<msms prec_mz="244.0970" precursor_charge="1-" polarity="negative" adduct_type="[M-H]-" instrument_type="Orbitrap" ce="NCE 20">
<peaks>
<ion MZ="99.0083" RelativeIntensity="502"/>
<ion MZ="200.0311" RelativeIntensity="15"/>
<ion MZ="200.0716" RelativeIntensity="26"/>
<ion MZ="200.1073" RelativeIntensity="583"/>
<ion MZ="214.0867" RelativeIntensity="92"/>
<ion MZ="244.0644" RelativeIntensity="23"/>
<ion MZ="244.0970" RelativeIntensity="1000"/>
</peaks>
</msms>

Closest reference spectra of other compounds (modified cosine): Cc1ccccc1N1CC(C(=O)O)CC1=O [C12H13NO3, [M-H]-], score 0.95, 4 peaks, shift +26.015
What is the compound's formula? C14H15NO3
Ion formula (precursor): C14H14NO3-
MS2 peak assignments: 214.0867 C13H12NO2-, 200.1073 C13H14NO-, 99.0083 C4H3O3-
What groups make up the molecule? carboxylic acid, lactam, benzene ring
Annotated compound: 1-(2,3-dihydro-1H-inden-5-yl)-5-oxopyrrolidine-3-carboxylic acid
SMILES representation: O=C(O)C1CC(=O)N(c2ccc3c(c2)CCC3)C1
